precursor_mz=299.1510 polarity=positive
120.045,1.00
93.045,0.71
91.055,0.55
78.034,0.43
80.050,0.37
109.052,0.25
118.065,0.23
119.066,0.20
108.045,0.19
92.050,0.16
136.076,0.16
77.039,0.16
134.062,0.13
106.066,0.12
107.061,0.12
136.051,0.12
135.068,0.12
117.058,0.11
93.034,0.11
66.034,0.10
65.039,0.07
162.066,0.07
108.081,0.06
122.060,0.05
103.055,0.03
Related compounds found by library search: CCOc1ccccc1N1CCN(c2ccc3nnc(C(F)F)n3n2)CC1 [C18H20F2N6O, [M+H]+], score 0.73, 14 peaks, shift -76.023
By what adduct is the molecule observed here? [M+H]+
What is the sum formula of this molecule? C16H18N4O2
What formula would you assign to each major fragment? 120.045 C7H6NO+, 91.055 C7H7+, 78.034 C5H4N+
Structure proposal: CCOc1ccccc1NCCn1nc2ccccn2c1=O
MS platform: Bruker timsTOF Pro 2
Collision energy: 60 eV
CCS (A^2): 169.8
